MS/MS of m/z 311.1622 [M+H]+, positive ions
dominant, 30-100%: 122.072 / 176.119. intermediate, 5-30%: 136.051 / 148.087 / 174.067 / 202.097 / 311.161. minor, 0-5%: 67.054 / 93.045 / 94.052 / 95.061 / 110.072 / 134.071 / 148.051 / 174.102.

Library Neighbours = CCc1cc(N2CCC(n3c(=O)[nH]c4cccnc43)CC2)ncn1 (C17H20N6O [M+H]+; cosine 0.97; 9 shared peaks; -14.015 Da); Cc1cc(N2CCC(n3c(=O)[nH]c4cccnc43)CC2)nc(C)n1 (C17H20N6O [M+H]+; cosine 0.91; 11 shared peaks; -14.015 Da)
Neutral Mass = 310.1542
Formula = C16H18N6O
Fragments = 176.119 C10H14N3+, 136.051 C6H6N3O+, 122.072 C6H8N3+
Smiles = [nH]1c(=O)n(C2CCN(c3cc(C)ncn3)CC2)c2ncccc12
Instrument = Bruker timsTOF Pro 2
Collision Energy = 40 eV
Ccs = 176.9
